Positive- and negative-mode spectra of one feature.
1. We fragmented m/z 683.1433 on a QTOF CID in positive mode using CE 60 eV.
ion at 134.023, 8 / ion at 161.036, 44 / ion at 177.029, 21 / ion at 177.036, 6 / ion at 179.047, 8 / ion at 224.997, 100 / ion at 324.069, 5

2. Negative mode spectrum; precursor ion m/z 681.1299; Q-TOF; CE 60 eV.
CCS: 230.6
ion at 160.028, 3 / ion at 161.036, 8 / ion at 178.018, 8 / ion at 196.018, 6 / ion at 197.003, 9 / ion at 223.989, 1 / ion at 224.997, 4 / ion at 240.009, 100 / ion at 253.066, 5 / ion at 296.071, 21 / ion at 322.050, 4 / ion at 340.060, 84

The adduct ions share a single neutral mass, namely 341.0680 from 683.1433 as [2M+H]+, 341.0686 from 681.1299 as [2M-H]-.
{"formula": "C13H15N3O6S", "fragments": "from the [2M+H]+ precursor, 224.997 C8H5N2O4S+, 161.036 C8H5N2O2+", "smiles": "CC(CNS(=O)(=O)c1ccc2[nH]c(=O)[nH]c(=O)c2c1)CC(=O)O", "name": "4-(2,4-dioxo-1,2,3,4-tetrahydroquinazoline-6-sulfonamido)-3-methylbutanoic acid"}
